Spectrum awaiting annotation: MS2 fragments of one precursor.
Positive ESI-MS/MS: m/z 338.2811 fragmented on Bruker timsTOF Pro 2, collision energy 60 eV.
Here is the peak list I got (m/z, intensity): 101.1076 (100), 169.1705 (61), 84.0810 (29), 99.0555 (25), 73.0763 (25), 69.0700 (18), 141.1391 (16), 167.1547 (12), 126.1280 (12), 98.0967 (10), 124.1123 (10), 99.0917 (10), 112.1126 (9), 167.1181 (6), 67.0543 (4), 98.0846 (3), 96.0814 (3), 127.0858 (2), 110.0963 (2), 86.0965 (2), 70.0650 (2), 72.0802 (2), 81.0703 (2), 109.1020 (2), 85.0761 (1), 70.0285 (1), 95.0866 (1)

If [M+H]+ is correct, the neutral compound is 338.2811 - 1.0073 = 337.2738 Da.
At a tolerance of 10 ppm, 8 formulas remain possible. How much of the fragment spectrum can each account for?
C12H35N9S +0.6 ppm, 81%
C19H35N3O2 +2.7 ppm, 99%
C14H33F2N7 -8.1 ppm, 81%
C19H35N3O2 accounts for the largest share of fragment intensity and is selected (+2.7 ppm, RDBE 4).
Explaining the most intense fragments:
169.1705 C10H21N2+, loss of C9H15NO2
167.1547 C10H19N2+, loss of C9H17NO2
141.1391 C8H17N2+, loss of C11H19NO2
126.1280 C8H16N+, loss of C11H20N2O2
101.1076 C5H13N2+, loss of C14H23NO2
99.0555 C4H7N2O+, loss of C15H29NO
84.0810 C5H10N+, loss of C14H26N2O2
73.0763 C3H9N2+, loss of C16H27NO2
69.0700 C5H9+, loss of C14H27N3O2
Fragment-to-structure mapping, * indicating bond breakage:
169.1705 *N1CCCN(C2CCCC2)CC1
167.1547 *N1CCCN(C2CCCC2)CC1
101.1076 *N1CCCN(*)CC1
84.0810 *N(*)C1CCCC1
So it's CC1CC(CCNC(=O)N2CCCN(C3CCCC3)CC2)CCO1, which fits C19H35N3O2.
